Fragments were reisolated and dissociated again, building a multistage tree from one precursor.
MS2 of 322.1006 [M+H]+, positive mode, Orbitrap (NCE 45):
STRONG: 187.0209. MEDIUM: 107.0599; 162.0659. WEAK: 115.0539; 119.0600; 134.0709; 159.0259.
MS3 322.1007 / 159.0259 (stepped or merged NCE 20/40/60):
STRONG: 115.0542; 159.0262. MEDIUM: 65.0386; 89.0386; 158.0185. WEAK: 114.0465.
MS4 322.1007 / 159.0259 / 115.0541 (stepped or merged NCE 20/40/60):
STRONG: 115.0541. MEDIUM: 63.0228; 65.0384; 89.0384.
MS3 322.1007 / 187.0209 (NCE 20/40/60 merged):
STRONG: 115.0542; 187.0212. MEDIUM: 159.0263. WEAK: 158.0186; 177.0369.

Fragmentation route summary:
C18H16N3OS+, minus C8H9N3O gives C10H7S+, minus CS gives C9H7+
C18H16N3OS+, minus C7H9N3 gives C11H7OS+
Question: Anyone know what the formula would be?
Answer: C18H15N3OS
Question: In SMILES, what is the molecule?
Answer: O=C(c1ccc(-c2ccsc2)cc1)N1CCc2ncncc2C1
